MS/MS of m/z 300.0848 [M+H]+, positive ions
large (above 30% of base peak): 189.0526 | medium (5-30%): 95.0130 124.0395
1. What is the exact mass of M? 299.0769
2. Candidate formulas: C9H10FN7O4 (-1.0 ppm), C14H12F3NO3 (+2.0 ppm), C8H17N3O7S (-4.0 ppm), C12H17N3O2S2 (+4.4 ppm), C7H15F2N7S2 (-7.8 ppm); 45 CHNOPSFCl formulas within 10 ppm
3. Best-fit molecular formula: C14H12F3NO3
4. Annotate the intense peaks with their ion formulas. 189.0526 C9H8F3O+, 124.0395 C6H6NO2+, 95.0130 C5H3O2+
5. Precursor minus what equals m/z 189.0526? C5H5NO2
6. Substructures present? amide; benzene ring; furan; trifluoromethyl
7. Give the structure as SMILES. O=C(NCc1ccc(OCC(F)(F)F)cc1)c1ccco1
8. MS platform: Bruker timsTOF Pro 2
9. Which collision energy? 20 eV
10. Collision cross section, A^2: 166.3
